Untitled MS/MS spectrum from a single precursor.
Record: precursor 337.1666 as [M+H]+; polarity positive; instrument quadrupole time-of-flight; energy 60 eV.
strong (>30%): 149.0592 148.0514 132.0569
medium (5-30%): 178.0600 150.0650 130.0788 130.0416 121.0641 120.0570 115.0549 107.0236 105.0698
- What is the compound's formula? C19H20N4O2
- Tentative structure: Cc1ccccc1C1CCN(C(=O)c2cc(=O)[nH]c3ncn(C)c23)C1
